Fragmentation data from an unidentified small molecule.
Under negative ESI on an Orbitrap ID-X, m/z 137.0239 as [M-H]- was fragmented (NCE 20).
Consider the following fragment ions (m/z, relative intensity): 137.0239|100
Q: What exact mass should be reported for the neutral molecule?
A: 138.0317
Q: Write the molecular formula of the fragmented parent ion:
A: C7H5O3-
Q: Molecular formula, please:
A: C7H6O3
Q: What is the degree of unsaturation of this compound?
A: 5
Q: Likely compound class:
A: Organic oxygen compounds > Organooxygen compounds > Carbonyl compounds
Q: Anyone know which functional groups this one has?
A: aldehyde; phenol; benzene ring
Q: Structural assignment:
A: O=Cc1ccc(O)c(O)c1
Q: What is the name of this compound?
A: 3,4-Dihydroxybenzaldehyde
Q: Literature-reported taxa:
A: Salvia miltiorrhiza, Phellinus linteus, Actaea racemosa, among others
